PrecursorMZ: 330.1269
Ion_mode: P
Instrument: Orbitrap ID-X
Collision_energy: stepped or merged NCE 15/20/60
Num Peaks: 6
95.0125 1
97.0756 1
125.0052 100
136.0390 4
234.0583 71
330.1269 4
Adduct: [M+H]+
Candidate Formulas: C17H19N3O2S (-0.5 ppm), C11H18F3N3O5 (-0.7 ppm), C17H16F5N (-2.0 ppm), C14H20FN3O3S (-4.0 ppm), C18H20NO3P (+4.7 ppm); 26 CHNOPSFCl formulas within 5 ppm
Formula: C17H19N3O2S
Precursor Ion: C17H20N3O2S+
Smiles: Cc1csc(C(=O)NCC(c2ccco2)n2nc(C)cc2C)c1
